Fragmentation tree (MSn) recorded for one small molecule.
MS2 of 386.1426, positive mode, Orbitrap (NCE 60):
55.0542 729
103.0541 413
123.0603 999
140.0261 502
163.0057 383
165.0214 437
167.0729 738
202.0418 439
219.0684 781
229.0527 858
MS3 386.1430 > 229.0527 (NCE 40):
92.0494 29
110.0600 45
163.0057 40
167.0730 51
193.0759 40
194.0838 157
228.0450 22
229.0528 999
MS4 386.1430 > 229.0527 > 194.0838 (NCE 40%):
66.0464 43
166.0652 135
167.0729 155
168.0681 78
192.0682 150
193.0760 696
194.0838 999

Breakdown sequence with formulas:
C21H22ClFN3O+ -(C8H12FNO)-> C13H10ClN2+ -(Cl)-> C13H10N2+
Question: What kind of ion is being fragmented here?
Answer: [M+H]+
Question: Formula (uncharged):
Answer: C21H21ClFN3O
Question: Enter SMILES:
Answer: N#Cc1cc(Cl)ccc1N1CCC(C(=O)NCCc2ccccc2F)CC1
